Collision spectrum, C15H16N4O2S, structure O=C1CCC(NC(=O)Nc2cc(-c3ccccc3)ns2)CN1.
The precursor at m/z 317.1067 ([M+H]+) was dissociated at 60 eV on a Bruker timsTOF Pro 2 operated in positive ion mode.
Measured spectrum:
m/z: 74.006 | h: 221; m/z: 85.970 | h: 334; m/z: 99.985 | h: 577; m/z: 121.010 | h: 200; m/z: 148.022 | h: 191; m/z: 160.021 | h: 388 | label: C9H6NS+; m/z: 177.048 | h: 488 | label: C9H9N2S+; m/z: 203.028 | h: 999 | label: C10H7N2OS+
